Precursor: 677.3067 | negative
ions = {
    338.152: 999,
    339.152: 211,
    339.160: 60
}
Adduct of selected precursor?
[2M-H]-
Calc. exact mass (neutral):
339.1583
From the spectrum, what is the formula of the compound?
C19H21N3O3
Which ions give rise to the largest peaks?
338.152 C19H20N3O3-
How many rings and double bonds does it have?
11
MS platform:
Bruker timsTOF Pro 2
Which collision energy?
20 eV
Collision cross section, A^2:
267.5
